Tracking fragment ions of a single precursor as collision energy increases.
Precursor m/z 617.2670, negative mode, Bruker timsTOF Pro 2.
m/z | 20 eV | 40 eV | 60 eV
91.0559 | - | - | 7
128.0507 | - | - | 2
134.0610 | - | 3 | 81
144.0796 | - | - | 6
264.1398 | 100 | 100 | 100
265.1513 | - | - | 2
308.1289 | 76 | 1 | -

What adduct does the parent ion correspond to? [2M-H]-. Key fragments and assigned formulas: 308.1289 C19H18NO3-; 264.1398 C18H18NO-; 134.0610 C8H8NO-. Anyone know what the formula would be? C19H19NO3. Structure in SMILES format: CC1Cc2ccccc2CN1C(=O)c1cccc(CC(=O)O)c1.
